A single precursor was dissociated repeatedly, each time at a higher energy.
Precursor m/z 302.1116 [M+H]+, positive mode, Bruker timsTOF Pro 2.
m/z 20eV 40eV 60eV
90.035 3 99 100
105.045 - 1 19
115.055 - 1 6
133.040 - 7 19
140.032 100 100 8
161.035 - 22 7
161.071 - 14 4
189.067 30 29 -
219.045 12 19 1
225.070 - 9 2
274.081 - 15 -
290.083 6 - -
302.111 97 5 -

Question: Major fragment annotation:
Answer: 274.081 C11H11F3N3O2+; 189.067 C10H9N2O2+; 161.071 C9H9N2O+; 161.035 C8H5N2O2+; 140.032 C4H5F3NO+; 105.045 C6H5N2+
Question: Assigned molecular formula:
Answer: C13H14F3N3O2
Question: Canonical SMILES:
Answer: CCn1c(=O)[nH]c2cc(C(=O)N(C)CC(F)(F)F)ccc21
